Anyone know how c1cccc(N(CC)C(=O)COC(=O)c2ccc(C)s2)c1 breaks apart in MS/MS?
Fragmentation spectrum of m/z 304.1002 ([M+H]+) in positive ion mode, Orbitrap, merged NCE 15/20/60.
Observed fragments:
Short (0-5%): 97.0109 [C5H5S+]
Medium (5-30%): 53.0387
Tall (30-100%): 125.0055 [C6H5OS+] 183.0108 [C8H7O3S+]
